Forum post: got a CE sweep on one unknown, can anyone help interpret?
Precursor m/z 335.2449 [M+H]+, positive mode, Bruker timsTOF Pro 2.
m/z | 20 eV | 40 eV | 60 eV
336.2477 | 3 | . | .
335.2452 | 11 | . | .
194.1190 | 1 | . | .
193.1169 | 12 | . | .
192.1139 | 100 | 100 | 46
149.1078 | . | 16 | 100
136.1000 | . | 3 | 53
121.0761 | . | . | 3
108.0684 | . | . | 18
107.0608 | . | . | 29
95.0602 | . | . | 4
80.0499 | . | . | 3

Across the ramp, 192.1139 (C10H14N3O+) is the base peak at the low end and 149.1078 (C9H13N2+) at the high end.
fragments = 192.1139 C10H14N3O+; 149.1078 C9H13N2+; 136.1000 C8H12N2+; 108.0684 C6H8N2+; 107.0608 C6H7N2+
formula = C18H30N4O2
smiles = C(CNC(=O)N1CCOCC1CC(C)C)c1cn2c(n1)CCCC2
name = N-(2-{5H,6H,7H,8H-imidazo[1,2-a]pyridin-2-yl}ethyl)-3-(2-methylpropyl)morpholine-4-carboxamide
